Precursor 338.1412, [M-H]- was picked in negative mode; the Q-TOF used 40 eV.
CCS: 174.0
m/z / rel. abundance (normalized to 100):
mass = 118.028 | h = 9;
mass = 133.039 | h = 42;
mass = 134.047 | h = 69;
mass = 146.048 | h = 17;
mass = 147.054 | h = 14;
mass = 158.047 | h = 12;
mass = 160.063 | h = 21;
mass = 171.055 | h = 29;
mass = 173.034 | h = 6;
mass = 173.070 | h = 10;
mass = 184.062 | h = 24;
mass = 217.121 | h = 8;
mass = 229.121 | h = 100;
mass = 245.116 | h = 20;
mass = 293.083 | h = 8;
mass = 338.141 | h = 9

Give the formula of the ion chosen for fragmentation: C13H20N7O2S-
Motif-indicating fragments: 134.047 = deprotonated adenine
Candidate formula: C13H21N7O2S
Elucidated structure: CN(C)S(=O)(=O)N1CCCCC1CNc1ncnc2nc[nH]c12
